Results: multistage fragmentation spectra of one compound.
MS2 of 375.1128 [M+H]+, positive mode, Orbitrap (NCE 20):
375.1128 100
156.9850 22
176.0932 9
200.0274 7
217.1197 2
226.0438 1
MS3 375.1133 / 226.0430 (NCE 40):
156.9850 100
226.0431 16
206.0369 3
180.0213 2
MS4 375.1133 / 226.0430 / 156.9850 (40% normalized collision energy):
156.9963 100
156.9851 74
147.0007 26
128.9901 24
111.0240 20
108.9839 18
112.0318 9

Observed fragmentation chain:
C17H17ClFN6O+, minus C6H7N5 gives C11H10ClFNO+, minus C4H7N gives C7H3ClFO+
Neutral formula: C17H16ClFN6O. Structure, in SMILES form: Cn1cnc2c(N3CCN(C(=O)c4ccc(Cl)cc4F)CC3)ncnc21.
